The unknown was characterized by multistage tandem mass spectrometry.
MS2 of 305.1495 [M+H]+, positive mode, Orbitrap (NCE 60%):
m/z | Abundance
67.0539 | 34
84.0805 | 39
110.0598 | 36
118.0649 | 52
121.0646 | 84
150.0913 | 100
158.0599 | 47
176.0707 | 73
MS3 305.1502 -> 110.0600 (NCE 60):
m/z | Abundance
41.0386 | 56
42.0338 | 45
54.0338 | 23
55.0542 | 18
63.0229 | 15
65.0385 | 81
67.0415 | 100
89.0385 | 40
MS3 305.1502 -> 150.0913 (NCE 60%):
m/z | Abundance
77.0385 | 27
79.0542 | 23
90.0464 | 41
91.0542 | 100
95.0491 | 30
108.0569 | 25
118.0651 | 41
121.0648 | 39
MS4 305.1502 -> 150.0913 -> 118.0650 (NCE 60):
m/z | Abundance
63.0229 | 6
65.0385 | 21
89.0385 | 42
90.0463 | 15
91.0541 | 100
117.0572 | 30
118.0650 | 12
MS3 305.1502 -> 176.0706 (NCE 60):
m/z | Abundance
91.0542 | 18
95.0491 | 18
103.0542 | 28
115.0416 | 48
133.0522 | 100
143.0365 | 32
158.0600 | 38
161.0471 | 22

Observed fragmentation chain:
C16H21N2O4+ -(C10H13NO3)-> C6H8NO+
C16H21N2O4+ -(C7H9NO3)-> C9H12NO+ -(CH4O)-> C8H8N+
C16H21N2O4+ -(C6H11NO2)-> C10H10NO2+
{"formula": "C16H20N2O4", "smiles": "COc1cccc(CC2NC(=O)N(C3CCOC3C)C2=O)c1"}
